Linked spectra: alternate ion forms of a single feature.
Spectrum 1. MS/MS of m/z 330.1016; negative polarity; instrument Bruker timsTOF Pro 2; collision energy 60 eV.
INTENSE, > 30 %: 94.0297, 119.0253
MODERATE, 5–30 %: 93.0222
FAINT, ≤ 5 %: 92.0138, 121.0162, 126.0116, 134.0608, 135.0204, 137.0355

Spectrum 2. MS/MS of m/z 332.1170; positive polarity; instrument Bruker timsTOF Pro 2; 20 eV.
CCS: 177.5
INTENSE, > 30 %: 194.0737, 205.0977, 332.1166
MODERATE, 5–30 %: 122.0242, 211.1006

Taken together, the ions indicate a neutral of 331.1089 from 330.1016 as [M-H]-; 331.1097 from 332.1170 as [M+H]+.
{"formula": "C17H18ClN3O2", "fragments": "from the [M-H]- precursor, 119.0253 C6H3N2O-; 94.0297 C5H4NO-; 92.0138 C5H2NO-", "smiles": "c1(O)ccc(C(=O)NC2CCCN(c3ccccc3Cl)C2)cn1"}
